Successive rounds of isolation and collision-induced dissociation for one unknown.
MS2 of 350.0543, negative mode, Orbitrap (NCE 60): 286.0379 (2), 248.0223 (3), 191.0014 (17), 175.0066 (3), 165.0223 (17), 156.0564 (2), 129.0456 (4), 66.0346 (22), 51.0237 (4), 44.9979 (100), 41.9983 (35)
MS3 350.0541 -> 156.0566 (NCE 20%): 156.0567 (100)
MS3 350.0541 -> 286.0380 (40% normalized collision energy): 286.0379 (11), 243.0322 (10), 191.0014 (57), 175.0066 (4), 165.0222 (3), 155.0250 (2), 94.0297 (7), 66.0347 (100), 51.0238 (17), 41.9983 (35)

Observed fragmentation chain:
C15H13ClN3O5- -(CH4O3)-> C14H9ClN3O2-
ADDUCT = [M+HCOO]-
FORMULA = C14H12ClN3O3
CLASS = Azolidines / Imidazolidines
SMILES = Cc1c(N2C(=O)C3C(O)CCN3C2=O)ccc(C#N)c1Cl
